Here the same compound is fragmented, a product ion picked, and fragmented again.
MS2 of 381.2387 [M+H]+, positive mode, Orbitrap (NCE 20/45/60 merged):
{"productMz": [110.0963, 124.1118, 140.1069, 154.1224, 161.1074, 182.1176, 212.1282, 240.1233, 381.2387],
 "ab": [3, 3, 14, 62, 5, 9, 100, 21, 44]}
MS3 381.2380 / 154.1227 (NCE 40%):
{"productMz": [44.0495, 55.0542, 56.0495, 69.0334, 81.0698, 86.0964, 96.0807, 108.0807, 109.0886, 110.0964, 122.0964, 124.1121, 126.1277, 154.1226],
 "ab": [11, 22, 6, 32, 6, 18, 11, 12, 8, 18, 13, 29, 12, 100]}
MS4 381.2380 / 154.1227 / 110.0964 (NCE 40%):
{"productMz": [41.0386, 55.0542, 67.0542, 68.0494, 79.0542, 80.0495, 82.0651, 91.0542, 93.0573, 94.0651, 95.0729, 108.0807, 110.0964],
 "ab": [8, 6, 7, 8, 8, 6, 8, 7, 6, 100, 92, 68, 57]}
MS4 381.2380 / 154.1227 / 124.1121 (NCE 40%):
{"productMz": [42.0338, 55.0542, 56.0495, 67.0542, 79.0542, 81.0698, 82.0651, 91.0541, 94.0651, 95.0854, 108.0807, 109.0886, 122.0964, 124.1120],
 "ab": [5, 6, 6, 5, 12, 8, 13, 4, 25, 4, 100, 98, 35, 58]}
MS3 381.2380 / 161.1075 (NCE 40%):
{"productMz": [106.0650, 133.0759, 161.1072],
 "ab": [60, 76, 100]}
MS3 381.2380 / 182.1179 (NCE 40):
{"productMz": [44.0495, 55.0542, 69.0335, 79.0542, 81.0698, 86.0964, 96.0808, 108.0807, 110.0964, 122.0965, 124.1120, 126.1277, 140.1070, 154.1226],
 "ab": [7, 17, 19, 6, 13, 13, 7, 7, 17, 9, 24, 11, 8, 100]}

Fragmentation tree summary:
C20H33N2O5+, minus C11H17NO4 gives C9H16NO+, minus C2H4O gives C7H12N+
C20H33N2O5+, minus C11H17NO4 gives C9H16NO+, minus CH2O gives C8H14N+
C20H33N2O5+, minus C10H17NO3 gives C10H16NO2+
formula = C20H32N2O5
smiles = O=C(COCC(=O)N1CC(C)(C)C2COCC21)N1CC(C)(C)C2COCC21
